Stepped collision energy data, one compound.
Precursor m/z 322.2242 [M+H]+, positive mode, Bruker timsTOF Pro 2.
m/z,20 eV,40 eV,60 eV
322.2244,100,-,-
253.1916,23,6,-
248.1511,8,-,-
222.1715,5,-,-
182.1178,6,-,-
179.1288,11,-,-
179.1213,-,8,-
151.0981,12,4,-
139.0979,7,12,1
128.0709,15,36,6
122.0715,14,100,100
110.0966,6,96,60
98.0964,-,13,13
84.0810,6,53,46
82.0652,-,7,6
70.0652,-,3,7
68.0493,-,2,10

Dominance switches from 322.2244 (C16H28N5O2+) to 122.0715 (C6H8N3+) across the collision energy range.
Question: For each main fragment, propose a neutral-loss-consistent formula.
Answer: 253.1916 C14H25N2O2+, 179.1288 C9H15N4+, 151.0981 C7H11N4+, 139.0979 C6H11N4+, 128.0709 C6H10NO2+, 122.0715 C6H8N3+, 110.0966 C7H12N+, 98.0964 C6H12N+
Question: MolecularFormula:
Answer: C16H27N5O2
Question: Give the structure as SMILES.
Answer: c1nc2n(n1)CCCC2NC1CCN(C(=O)OCC(C)C)CC1
Question: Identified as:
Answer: 2-methylpropyl 4-({5H,6H,7H,8H-[1,2,4]triazolo[1,5-a]pyridin-8-yl}amino)piperidine-1-carboxylate
